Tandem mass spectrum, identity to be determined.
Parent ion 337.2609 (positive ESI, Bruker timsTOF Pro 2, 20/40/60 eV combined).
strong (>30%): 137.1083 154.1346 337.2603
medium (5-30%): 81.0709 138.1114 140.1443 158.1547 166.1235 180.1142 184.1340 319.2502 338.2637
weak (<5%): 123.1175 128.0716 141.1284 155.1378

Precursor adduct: [M+H]+. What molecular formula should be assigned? C18H32N4O2. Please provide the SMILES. Cc1nn(C)c(C)c1CCNC(=O)N1CCCC1(CO)CC(C)C. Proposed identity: 2-(hydroxymethyl)-2-(2-methylpropyl)-N-[2-(1,3,5-trimethyl-1H-pyrazol-4-yl)ethyl]pyrrolidine-1-carboxamide.
